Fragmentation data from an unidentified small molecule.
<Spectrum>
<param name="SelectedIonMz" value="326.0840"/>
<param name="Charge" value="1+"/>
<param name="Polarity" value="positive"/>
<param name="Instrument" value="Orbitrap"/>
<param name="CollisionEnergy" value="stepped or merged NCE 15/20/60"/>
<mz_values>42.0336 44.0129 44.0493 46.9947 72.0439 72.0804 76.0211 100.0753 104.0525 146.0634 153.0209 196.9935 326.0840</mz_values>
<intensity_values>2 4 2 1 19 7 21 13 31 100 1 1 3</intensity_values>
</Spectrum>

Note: [M+H]+ assumed; M = 326.0840 - 1.0073 = 325.0767 Da.
Mass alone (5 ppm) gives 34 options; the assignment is C13H16ClN5OS, error +1.0 ppm, RDBE 8.
Product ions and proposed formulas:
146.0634 C6H12NOS+, loss of C7H5ClN4
104.0525 C4H10NS+, loss of C9H7ClN4O
100.0753 C5H10NO+, loss of C8H7ClN4S
72.0804 C4H10N+, loss of C9H7ClN4OS
72.0439 C3H6NO+, loss of C10H11ClN4S
For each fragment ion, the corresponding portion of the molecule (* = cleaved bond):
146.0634 *SCC(=O)N(CC)CC
100.0753 *C(=O)N(CC)CC
72.0804 *N(CC)CC
Identification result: 2-{[1-(4-chlorophenyl)-1H-tetraazol-5-yl]sulfanyl}-N,N-diethylacetamide (C13H16ClN5OS) with SMILES CCN(CC)C(=O)CSc1nnnn1-c1ccc(Cl)cc1.
